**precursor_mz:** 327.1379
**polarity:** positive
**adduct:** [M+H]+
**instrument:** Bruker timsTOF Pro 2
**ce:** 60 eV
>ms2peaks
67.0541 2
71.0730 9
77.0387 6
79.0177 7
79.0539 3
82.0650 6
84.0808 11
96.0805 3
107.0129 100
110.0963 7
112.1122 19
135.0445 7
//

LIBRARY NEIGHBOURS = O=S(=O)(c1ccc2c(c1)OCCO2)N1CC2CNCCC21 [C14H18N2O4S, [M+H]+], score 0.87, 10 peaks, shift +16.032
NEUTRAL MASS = 326.1300
FORMULA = C15H22N2O4S
RDBE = 6
GROUPS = tertiary amine, sulfonamide, benzene ring
SMILES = CN(C)C1CCCC1NS(=O)(=O)c1cccc2c1OCCO2
